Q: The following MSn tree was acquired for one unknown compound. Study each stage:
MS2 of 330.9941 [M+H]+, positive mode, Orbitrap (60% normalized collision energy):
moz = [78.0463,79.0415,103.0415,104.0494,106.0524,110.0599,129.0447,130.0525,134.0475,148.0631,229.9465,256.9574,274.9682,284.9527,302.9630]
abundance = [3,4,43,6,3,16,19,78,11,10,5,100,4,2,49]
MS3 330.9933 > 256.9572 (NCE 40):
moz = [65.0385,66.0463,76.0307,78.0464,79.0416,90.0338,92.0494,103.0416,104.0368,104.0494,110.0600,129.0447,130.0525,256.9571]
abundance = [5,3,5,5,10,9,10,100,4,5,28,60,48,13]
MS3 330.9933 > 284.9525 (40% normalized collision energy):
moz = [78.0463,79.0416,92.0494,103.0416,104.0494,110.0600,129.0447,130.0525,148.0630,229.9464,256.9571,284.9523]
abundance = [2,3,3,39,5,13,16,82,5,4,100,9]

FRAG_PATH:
C11H12IN2O2+ -(C3H6O2)-> C8H6IN2+
C11H12IN2O2+ -(C2H6O)-> C9H6IN2O+
So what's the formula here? C11H11IN2O2
Any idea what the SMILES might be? CCOC(=O)c1nc2cc(C)ccn2c1I
